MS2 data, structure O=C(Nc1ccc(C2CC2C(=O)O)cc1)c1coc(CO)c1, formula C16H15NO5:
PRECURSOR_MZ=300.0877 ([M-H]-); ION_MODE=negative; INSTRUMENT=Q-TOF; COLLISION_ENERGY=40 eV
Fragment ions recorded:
small [0-5%]: m/z 200.081 158.062 [C10H8NO-] 92.997 158.059 134.075 [C9H10O-]
medium [5-30%]: m/z 200.071 132.046 [C8H6NO-] 130.065
large [30-100%]: m/z 132.082 [C9H10N-] 67.020 [C4H3O-] 226.087 [C14H12NO2-]
